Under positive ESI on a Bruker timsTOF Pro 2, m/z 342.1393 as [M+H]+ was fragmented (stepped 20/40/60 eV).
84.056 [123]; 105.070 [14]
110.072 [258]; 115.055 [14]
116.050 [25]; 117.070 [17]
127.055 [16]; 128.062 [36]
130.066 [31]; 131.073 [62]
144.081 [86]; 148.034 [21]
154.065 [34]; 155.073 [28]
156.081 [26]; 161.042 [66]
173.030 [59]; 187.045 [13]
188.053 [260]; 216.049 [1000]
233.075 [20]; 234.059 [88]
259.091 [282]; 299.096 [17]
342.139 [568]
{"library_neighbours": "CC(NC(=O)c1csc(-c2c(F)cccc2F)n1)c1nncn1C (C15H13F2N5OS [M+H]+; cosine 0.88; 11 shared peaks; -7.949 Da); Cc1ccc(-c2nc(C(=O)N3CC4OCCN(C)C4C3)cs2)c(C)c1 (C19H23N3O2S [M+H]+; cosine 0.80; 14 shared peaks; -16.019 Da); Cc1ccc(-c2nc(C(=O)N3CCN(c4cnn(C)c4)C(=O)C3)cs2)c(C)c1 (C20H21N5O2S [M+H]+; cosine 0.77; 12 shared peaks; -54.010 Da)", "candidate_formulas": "C12H22F2N3O4P (+1.2 ppm), C17H19N5OS (+2.9 ppm), C19H20ClN3O (+7.4 ppm), C10H20FN5O7 (-7.8 ppm), C11H24N3O7P (-9.3 ppm); 56 CHNOPSFCl formulas within 10 ppm", "formula": "C17H19N5OS", "fragments": "259.091 C14H15N2OS+; 216.049 C12H10NOS+; 188.053 C11H10NS+", "groups": "amide; benzene ring; thiazole", "smiles": "Cc1ccc(-c2nc(C(=O)NC(C)c3nncn3C)cs2)c(C)c1"}
